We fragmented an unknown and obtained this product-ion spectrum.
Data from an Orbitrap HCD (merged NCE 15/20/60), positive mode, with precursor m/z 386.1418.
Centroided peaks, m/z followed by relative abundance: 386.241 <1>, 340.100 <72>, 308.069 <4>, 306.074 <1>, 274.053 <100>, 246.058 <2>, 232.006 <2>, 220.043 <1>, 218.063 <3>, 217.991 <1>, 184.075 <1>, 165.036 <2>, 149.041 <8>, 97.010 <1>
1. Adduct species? [M+H]+
2. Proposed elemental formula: C21H23NO4S
3. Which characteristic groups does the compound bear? ester, imide, thiophene
4. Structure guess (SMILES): O(CC)C(=O)c1c(N2C(=O)C3C4C=CC(C4)C3C2=O)sc2c1CCC(C)C2
